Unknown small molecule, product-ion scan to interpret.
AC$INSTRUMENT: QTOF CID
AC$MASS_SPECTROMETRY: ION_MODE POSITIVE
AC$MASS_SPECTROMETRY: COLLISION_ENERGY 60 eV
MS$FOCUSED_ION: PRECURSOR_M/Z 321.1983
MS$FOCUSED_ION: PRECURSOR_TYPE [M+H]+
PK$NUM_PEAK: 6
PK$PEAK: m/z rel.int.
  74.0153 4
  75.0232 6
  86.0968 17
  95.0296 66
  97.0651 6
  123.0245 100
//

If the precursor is [M+H]+, then M = 321.1983 - 1.0073 = 320.1910 Da.
The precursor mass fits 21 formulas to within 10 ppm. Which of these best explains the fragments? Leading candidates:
C18H25FN2O2 +3.2 ppm, 100%
C13H26ClFN6 +5.8 ppm, 64%
C21H24N2O +6.7 ppm, 67%
C13H23F3N6 -8.1 ppm, 47%
C23H25F -9.4 ppm, 88%
Discriminating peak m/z 86.0968: C18H25FN2O2 explains as C5H12N+; C23H25F has no candidate.
Fragments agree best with C18H25FN2O2, which has 7 rings plus double bonds and a +3.2 ppm error.
With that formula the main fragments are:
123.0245 C7H4FO+, loss of C11H22N2O
97.0651 C6H9O+, loss of C12H17FN2O
95.0296 C6H4F+, loss of C12H22N2O2
86.0968 C5H12N+, loss of C13H14FNO2
75.0232 C6H3+, loss of C12H23FN2O2
Each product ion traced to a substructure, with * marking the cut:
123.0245 *C(=O)c1ccc(F)cc1
97.0651 *CC1(*)CCOCC1
95.0296 *c1ccc(F)cc1
86.0968 *N1CCCCC1
These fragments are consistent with 4-fluoro-N-{[4-(piperidin-1-yl)oxan-4-yl]methyl}benzamide, C18H25FN2O2 (O=C(NCC1(N2CCCCC2)CCOCC1)c1ccc(F)cc1).
